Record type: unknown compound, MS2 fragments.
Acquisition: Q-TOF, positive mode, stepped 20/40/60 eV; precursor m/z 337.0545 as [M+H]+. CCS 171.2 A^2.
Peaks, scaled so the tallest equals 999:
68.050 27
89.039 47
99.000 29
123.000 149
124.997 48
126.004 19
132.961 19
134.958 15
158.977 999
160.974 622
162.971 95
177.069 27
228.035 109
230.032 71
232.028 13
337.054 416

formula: C13H18Cl2N2O2S
rdbe: 5
smiles: CCNS(=O)(=O)C1CCN(Cc2cccc(Cl)c2Cl)C1
